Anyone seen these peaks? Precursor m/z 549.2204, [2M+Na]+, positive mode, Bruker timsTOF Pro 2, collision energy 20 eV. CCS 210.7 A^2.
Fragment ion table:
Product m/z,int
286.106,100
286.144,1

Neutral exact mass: 263.1158
Give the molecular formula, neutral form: C14H17NO4
PRECURSOR_FORMULA: C28H34N2NaO8+
